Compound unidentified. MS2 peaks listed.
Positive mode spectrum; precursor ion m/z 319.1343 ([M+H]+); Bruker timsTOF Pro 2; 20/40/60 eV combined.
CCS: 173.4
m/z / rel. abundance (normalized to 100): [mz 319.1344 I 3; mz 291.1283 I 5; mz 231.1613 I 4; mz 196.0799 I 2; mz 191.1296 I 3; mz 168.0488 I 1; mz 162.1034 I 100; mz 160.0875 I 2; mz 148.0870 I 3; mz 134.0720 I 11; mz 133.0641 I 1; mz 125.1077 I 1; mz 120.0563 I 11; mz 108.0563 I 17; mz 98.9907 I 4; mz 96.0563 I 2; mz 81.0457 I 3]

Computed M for [M+H]+: 319.1343 - 1.0073 = 318.1270
formula_candidates=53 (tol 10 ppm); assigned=C14H18N6OS; error=+2.3 ppm; rdbe=9
Formulas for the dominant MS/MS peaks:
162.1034 C9H12N3+, loss of C5H7N3OS
134.0720 C7H8N3+, loss of C7H11N3OS
120.0563 C6H6N3+, loss of C8H13N3OS
108.0563 C5H6N3+, loss of C9H13N3OS
Fragment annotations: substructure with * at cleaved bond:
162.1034 *CC1CCCN1c1cccnn1
134.0720 *CCCN(*)c1cccnn1
120.0563 *CCN(*)c1cccnn1
108.0563 *CN(*)c1cccnn1
Annotation: C1CCN(c2cccnn2)C1CN(C)C(=O)c1snnc1C, C14H18N6OS
